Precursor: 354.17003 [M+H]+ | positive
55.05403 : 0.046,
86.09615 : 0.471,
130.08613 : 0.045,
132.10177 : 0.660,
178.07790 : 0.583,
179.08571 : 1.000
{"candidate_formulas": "C21H23NO4 (+0.1 ppm), C14H23N7O2S (-1.8 ppm), C16H24ClN5O2 (+2.6 ppm), C18H24FNO5 (-3.1 ppm), C16H32ClNOS2 (+3.9 ppm); 24 CHNOPSFCl formulas within 5 ppm", "formula": "C21H23NO4", "fragments": "179.08571 C14H11+, 178.07790 C14H10+, 132.10177 C6H14NO2+, 86.09615 C5H12N+, 55.05403 C4H7+", "name": "Fmoc-N-Me-Val-OH", "smiles": "N(C)(C(=O)OCC1c2ccccc2-c2ccccc21)C(C(=O)O)C(C)C", "instrument": "Orbitrap ID-X", "collision_energy": "stepped or merged NCE 15/20/60"}
